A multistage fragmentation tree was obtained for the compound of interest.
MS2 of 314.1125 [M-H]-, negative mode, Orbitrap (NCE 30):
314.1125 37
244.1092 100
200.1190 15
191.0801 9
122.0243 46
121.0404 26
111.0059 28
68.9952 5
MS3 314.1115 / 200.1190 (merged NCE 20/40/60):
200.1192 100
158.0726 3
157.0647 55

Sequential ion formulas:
C14H15F3N3O2-, minus C2HF3O2 gives C12H14N3-
1. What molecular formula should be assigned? C14H16F3N3O2
2. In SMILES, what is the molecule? CC(C)CC1=NN(C(=O)c2ccncc2)C(O)(C(F)(F)F)C1
